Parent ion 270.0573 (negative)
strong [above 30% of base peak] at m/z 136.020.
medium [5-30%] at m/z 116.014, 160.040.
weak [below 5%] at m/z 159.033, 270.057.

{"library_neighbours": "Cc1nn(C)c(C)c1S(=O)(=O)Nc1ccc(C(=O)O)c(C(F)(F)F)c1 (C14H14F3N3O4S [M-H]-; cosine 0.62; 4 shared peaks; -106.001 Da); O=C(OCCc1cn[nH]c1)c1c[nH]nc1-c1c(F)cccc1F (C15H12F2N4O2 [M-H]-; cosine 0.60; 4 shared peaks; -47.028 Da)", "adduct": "[M-H]-", "candidate_formulas": "C15H10FNO3 (+0.4 ppm), C8H10FN7OS (-2.1 ppm), C8H16ClFN3O2P (-2.6 ppm); 18 CHNOPSFCl formulas within 5 ppm", "formula": "C15H10FNO3", "class": "Oxazoles", "smiles": "c12cc(O)cc(C=C)c1oc(-c1ccc(O)c(F)c1)n2", "name": "Prinaberel", "instrument": "Orbitrap ID-X", "collision_energy": "NCE 60%"}
